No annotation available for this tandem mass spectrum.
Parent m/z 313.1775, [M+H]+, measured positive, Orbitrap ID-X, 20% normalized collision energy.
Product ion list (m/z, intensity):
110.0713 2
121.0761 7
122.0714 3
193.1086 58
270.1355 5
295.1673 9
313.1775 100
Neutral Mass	312.1699
Precursor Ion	C16H21N6O+
Neutral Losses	H2O (water) to 295.1673
Formula	C16H20N6O
Rdbe	10
Groups	amide; pyridine; piperazine; pyrimidine
Smiles	O=C(c1cc(C)nc(NC)n1)N1CCN(c2ccccn2)CC1
